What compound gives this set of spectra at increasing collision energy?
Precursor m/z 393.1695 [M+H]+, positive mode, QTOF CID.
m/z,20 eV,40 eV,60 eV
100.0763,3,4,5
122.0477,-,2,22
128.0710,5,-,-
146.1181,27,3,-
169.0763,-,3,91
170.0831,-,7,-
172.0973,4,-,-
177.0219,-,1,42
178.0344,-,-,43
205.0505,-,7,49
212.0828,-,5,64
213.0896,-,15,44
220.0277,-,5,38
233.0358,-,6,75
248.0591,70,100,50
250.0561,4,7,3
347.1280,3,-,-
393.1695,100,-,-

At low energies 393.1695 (C19H26ClN4O3+) dominates the spectrum; 169.0763 (C11H9N2+) does so at high energies.
Fragments	248.0591 C12H11ClN3O+; 220.0277 C10H7ClN3O+; 177.0219 C9H6ClN2+; 169.0763 C11H9N2+; 146.1181 C7H16NO2+
Formula	C19H25ClN4O3
Smiles	N1(C(=O)Nc2cnn(-c3ccc(Cl)cc3)c2CC)CCOC(COCC)C1
Name	N-[1-(4-chlorophenyl)-5-ethyl-1H-pyrazol-4-yl]-2-(ethoxymethyl)morpholine-4-carboxamide
